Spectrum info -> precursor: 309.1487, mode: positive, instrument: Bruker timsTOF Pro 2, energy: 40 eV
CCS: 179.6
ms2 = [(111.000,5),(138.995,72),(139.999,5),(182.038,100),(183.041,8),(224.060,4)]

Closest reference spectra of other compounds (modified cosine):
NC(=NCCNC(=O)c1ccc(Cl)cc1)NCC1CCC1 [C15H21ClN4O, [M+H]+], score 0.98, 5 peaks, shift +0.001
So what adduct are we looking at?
[M+H]+
What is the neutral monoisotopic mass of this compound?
308.1404
Candidate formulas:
C15H21ClN4O (+3.4 ppm), C13H25FN2OS2 (+7.1 ppm), C18H17FN4 (-7.5 ppm), C16H16N6O (+9.3 ppm); 37 CHNOPSFCl formulas within 10 ppm
Which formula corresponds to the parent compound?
C15H21ClN4O
Write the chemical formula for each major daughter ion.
224.060 C10H11ClN3O+; 182.038 C9H9ClNO+; 138.995 C7H4ClO+; 111.000 C6H4Cl+
Substructure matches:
amide; guanidine; benzene ring; aryl chloride
Assigned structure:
CC(NC(N)=NCCNC(=O)c1ccc(Cl)cc1)C1CC1
